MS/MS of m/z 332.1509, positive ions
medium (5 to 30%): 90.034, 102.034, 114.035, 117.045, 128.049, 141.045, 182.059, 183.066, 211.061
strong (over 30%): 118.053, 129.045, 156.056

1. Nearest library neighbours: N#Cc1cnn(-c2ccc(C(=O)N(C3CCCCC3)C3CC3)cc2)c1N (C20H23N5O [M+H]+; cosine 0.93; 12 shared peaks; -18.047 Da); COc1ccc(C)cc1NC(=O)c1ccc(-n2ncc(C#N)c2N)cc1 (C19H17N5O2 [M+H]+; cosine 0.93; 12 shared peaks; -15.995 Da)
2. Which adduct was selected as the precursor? [M+H]+
3. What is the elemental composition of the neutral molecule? C19H17N5O
4. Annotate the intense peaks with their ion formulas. 211.061 C11H7N4O+; 183.066 C10H7N4+; 156.056 C9H6N3+; 141.045 C9H5N2+; 128.049 C9H6N+; 114.035 C8H4N+; 102.034 C7H4N+; 90.034 C6H4N+
5. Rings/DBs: 14
6. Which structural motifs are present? amide, nitrile, benzene ring, pyrazole
7. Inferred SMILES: Cc1cc(C)cc(NC(=O)c2ccc(-n3ncc(C#N)c3N)cc2)c1
8. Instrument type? Bruker timsTOF Pro 2
9. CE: 60 eV
10. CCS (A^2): 192.5
